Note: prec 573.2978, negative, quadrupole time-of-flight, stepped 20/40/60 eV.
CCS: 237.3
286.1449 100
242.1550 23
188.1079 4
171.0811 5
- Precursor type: [2M-H]-
- Which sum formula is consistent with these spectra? C17H21NO3
- Precursor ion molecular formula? C34H41N2O6-
- What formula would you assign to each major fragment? 286.1449 C17H20NO3-; 242.1550 C16H20NO-; 188.1079 C12H14NO-; 171.0811 C12H11O-
- Proposed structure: C1CN(C(=O)C2(Cc3ccccc3)CCC2)CC1C(=O)O
